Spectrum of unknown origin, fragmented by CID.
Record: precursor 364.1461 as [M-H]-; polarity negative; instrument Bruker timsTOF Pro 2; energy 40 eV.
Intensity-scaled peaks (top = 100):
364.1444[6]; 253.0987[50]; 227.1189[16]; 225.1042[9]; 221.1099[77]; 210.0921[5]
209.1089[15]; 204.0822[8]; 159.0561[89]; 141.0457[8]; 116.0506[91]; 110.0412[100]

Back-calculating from [M-H]-, 364.1461 + 1.0073 yields a neutral mass of 365.1534 Da.
Considering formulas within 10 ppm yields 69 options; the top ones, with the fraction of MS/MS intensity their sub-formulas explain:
C21H20FN3O2 -1.6 ppm, 100%
C14H17F2N9O +2.6 ppm, 100%
C14H20FN9S -3.5 ppm, 100%
C19H19F4N3 +5.1 ppm, 100%
Candidates C21H20FN3O2 and C19H19F4N3 share identical fragment coverage; final call C21H20FN3O2 (-1.6 ppm, RDBE 13).
Formulas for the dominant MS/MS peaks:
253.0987 C15H13N2O2-, loss of C6H6FN
221.1099 C12H14FN2O-, loss of C9H5NO
159.0561 C9H7N2O-, loss of C12H12FNO
116.0506 C8H6N-, loss of C13H13FN2O2
110.0412 C6H5FN-, loss of C15H14N2O2
Fragment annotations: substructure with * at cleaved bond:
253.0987 *C(=O)C1CCN(C(=O)c2cc3ccccc3[nH]2)CC1
221.1099 *N1CCC(C(=O)Nc2ccc(F)cc2)CC1
159.0561 *N(*)C(=O)c1cc2ccccc2[nH]1
116.0506 *c1cc2ccccc2[nH]1
Hence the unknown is O=C(Nc1ccc(F)cc1)C1CCN(C(=O)c2cc3ccccc3[nH]2)CC1, corresponding to C21H20FN3O2.
